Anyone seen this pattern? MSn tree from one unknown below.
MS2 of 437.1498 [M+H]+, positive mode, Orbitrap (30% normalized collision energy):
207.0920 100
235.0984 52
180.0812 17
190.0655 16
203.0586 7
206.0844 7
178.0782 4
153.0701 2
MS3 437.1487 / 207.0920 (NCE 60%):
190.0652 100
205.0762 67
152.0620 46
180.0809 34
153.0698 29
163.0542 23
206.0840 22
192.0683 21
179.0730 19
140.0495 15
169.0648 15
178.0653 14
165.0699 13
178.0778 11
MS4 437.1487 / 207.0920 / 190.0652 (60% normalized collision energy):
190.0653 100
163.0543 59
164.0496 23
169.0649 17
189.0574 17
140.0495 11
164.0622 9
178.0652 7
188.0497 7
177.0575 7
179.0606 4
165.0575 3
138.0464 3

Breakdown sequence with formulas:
C22H22ClN6O2+, minus C8H11ClN4O2 gives C14H11N2+, minus H3N gives C14H8N+
Formula: C22H21ClN6O2
Class: Biphenyls and derivatives
Smiles: CCCCc1nc(Cl)c(C(=O)O)n1Cc1ccc(-c2ccccc2-c2nn[nH]n2)cc1
Name: Losartan carboxylic acid
